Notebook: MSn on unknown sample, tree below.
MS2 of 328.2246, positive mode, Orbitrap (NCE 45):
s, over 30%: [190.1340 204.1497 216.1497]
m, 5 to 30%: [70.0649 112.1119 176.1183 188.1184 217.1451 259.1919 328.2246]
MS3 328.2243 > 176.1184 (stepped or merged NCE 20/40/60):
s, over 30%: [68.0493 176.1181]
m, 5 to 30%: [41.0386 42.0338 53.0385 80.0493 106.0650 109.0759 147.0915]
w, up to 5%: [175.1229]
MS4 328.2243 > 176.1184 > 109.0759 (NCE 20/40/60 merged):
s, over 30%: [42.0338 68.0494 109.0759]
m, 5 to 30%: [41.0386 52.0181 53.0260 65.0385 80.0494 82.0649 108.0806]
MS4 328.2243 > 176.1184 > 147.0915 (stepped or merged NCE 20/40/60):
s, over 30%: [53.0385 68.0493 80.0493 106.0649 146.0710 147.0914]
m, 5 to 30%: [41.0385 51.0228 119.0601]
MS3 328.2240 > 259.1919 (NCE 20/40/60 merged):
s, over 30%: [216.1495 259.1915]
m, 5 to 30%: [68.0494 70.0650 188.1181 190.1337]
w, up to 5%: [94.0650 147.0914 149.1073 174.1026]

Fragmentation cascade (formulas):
C17H26N7+ -(C7H12N4)-> C10H14N3+ -(C4H5N)-> C6H9N2+
C17H26N7+ -(C7H12N4)-> C10H14N3+ -(CH3N)-> C9H11N2+
C17H26N7+ -(C2H3N3)-> C15H23N4+
Adduct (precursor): [M+H]+. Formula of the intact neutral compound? C17H25N7. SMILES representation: Cc1nc(C2CC2)nc(N2CCN(CCn3ccnn3)CC2)c1C.
